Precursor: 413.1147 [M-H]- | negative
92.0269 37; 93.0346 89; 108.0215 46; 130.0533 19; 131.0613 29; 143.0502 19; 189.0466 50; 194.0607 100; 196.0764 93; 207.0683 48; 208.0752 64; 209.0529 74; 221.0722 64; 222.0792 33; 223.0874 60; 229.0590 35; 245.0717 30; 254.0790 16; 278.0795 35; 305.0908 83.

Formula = C19H21F3N2O3S
Precursor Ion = C19H20F3N2O3S-
Fragments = 131.0613 C8H7N2-, 93.0346 C6H5O-, 92.0269 C6H4O-
Smiles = CC(C)Oc1ccc(S(=O)(=O)Nc2cccc3c2CN(CC(F)(F)F)C3)cc1
Name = 4-(propan-2-yloxy)-N-[2-(2,2,2-trifluoroethyl)-2,3-dihydro-1H-isoindol-4-yl]benzene-1-sulfonamide
Instrument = Bruker timsTOF Pro 2
Collision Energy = 60 eV
Ccs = 198.7
